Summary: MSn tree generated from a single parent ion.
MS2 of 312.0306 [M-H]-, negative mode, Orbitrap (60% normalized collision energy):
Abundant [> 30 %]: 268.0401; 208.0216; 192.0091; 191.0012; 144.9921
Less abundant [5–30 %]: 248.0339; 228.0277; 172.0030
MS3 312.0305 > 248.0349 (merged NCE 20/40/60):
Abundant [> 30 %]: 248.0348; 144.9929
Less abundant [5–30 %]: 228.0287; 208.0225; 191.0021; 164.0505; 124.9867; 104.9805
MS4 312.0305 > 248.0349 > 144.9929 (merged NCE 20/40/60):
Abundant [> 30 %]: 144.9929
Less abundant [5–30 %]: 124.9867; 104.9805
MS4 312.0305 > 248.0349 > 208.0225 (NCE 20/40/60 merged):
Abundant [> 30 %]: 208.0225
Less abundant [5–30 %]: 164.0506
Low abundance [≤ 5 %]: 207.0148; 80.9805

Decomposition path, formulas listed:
C14H9F3NO2S- -(CHFO2)-> C13H8F2NS- -(F2H2)-> C13H6NS-
{"formula": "C14H10F3NO2S", "smiles": "Nc1cc(C(F)(F)F)ccc1Sc1ccccc1C(=O)O"}
